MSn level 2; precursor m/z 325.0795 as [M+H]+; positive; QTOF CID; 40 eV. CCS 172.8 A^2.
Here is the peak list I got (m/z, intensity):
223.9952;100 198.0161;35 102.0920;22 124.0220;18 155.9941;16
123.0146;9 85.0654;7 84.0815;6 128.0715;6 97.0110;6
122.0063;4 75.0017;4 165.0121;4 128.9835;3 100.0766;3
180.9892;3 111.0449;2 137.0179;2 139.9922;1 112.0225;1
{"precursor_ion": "C13H17N4O2S2+", "formula": "C13H16N4O2S2", "rdbe": "8", "groups": "alcohol, urea, pyrrolidine, thiophene", "name": "2-(hydroxymethyl)-N-[3-(3-methylthiophen-2-yl)-1,2,4-thiadiazol-5-yl]pyrrolidine-1-carboxamide", "smiles": "Cc1ccsc1-c1nsc(NC(=O)N2CCCC2CO)n1"}
